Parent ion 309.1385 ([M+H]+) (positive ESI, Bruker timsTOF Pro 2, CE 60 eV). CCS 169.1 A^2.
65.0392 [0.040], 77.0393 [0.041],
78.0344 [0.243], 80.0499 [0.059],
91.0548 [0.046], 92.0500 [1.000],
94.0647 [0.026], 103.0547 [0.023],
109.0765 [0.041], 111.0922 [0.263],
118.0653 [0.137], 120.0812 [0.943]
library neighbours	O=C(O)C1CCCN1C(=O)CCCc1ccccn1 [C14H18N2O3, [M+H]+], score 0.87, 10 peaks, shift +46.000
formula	C14H20N4O2S
precursor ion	C14H21N4O2S+
fragments	120.0812 C8H10N+, 118.0653 C8H8N+, 111.0922 C6H11N2+, 109.0765 C6H9N2+, 92.0500 C6H6N+, 91.0548 C7H7+, 80.0499 C5H6N+, 78.0344 C5H4N+
name	1,3,5-trimethyl-N-[(1R)-1-(pyridin-2-yl)propyl]-1H-pyrazole-4-sulfonamide
smiles	CCC(NS(=O)(=O)c1c(C)nn(C)c1C)c1ccccn1
